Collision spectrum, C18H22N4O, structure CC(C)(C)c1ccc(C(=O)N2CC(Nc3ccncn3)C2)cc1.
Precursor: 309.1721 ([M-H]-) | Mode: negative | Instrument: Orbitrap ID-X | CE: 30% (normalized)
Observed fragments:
strong (>30%): 94.0404 [C4H4N3-] 176.1072 [C11H14NO-] 202.1227 [C13H16NO-] 309.1710 [C18H21N4O-]
medium (5-30%): 120.0560 [C6H6N3-]
weak (<5%): 41.9980 [CNO-] 118.0404 [C6H4N3-] 190.1228 [C12H16NO-]
